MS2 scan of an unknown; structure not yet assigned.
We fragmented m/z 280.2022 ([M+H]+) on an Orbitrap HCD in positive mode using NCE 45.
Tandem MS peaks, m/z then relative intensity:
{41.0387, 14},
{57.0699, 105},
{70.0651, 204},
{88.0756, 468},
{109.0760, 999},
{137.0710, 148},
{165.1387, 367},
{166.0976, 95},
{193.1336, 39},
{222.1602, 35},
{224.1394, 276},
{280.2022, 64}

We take [M+H]+, so the intact neutral weighs 280.2022 - 1.0073 = 279.1949 Da.
Within 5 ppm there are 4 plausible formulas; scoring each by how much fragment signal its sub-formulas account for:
C15H25N3O2 +0.9 ppm, 100%
C8H25N9S -1.6 ppm, 12%
C12H26FN3O3 -3.2 ppm, 29%
C10H26ClN7 +3.9 ppm, 13%
best_formula=C15H25N3O2 ppm_error=+0.9 rdbe=5
Observed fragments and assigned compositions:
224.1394 C11H18N3O2+, loss of butene (C4H8)
193.1336 C11H17N2O+, loss of C4H9NO
166.0976 C8H12N3O+, loss of C7H14O
165.1387 C10H17N2+, loss of C5H9NO2
137.0710 C7H9N2O+, loss of C8H17NO
109.0760 C6H9N2+, loss of C9H17NO2
88.0756 C4H10NO+, loss of C11H16N2O
70.0651 C4H8N+, loss of C11H18N2O2
57.0699 C4H9+, loss of C11H17N3O2; butyl cation
Suggested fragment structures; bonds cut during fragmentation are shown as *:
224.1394 *n1nc(C)c(CC(=O)N2CC(C)(O)C2)c1C
193.1336 *C(=O)Cc1c(C)nn(CC(C)C)c1C
165.1387 *Cc1c(C)nn(CC(C)C)c1C
137.0710 *C(=O)Cc1c(C)nn(*)c1C
Best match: Cc1nn(CC(C)C)c(C)c1CC(=O)N1CC(C)(O)C1 [C15H25N3O2]
